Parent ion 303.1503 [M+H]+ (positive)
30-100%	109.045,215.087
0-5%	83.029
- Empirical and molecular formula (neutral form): C17H19FN2O2
- Main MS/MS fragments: 215.087 C14H12FO+, 109.045 C7H6F+
- What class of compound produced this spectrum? Organic acids and derivatives > Carboxylic acids and derivatives > Amino acids, peptides, and analogues
- Groups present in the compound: amide, secondary amine, benzene ring, aryl fluoride
- Which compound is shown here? Priralfinamide
- Best-matching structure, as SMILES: CC(NCc1ccc(OCc2ccccc2F)cc1)C(N)=O
- Which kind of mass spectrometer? Orbitrap ID-X
- Which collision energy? stepped or merged NCE 15/20/60
